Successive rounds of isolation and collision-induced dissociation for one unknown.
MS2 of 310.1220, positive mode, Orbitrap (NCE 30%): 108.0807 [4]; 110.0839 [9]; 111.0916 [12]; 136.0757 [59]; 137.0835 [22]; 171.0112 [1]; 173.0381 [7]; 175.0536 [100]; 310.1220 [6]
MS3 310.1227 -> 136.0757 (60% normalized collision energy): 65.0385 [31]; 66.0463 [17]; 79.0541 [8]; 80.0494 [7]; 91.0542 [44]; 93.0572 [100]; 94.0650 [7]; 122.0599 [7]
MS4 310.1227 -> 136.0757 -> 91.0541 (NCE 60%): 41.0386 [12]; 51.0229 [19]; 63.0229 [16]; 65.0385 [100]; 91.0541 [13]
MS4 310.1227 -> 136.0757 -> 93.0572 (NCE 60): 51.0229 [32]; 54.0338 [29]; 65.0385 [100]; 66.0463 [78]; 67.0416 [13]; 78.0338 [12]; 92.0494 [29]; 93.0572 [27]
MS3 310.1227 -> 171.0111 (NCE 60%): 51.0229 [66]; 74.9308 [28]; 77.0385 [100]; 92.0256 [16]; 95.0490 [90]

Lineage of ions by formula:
C14H20N3O3S+ -(C6H10N2O2S)-> C8H10NO+ -(CH3NO)-> C7H7+
C14H20N3O3S+ -(C6H10N2O2S)-> C8H10NO+ -(C2H3O)-> C6H7N+
C14H20N3O3S+ -(C7H13N3)-> C7H7O3S+
adduct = [M+H]+
formula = C14H19N3O3S
smiles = CCc1ccc(O)c(NS(=O)(=O)c2c(C)nn(C)c2C)c1
